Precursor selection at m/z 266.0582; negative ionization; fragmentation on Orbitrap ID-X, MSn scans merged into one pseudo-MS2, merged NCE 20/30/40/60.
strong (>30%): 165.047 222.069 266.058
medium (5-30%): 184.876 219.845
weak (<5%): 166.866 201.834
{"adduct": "[M-H]-", "candidate_formulas": "C9H12F3N3OS (+0.6 ppm), C7H15ClN5O2P (+1.1 ppm), C8H14ClF4NO2 (+2.1 ppm), C13H14ClNO3 (-2.8 ppm), C6H11ClFN7O2 (+3.0 ppm); 14 CHNOPSFCl formulas within 5 ppm", "formula": "C13H14ClNO3", "rdbe": "7", "groups": "carboxylic acid, lactam, benzene ring, aryl chloride", "smiles": "CN1C(=O)CCC(C(=O)O)C1c1cccc(Cl)c1"}
